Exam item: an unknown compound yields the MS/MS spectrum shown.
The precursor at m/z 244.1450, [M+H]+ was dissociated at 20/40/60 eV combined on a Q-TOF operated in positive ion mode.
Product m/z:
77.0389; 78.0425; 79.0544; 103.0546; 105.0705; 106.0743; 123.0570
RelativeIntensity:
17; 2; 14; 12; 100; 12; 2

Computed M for [M+H]+: 244.1450 - 1.0073 = 243.1377
Formula: C14H17N3O, +2.3 ppm, RDBE 8 (one of 8 candidates at 10 ppm).
Explained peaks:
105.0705 C8H9+, loss of C6H9N3O
103.0546 C8H7+, loss of C6H11N3O
79.0544 C6H7+, loss of C8H11N3O
77.0389 C6H5+, loss of C8H13N3O; phenyl
Which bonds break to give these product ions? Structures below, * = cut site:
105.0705 *Cc1ccc(C)cc1
103.0546 *Cc1ccc(C)cc1
79.0544 *c1ccc(*)cc1
77.0389 *c1ccc(*)cc1
Structure: n1[nH]c(C)c(C)c1C(=O)NCc1ccc(C)cc1 (C14H17N3O).
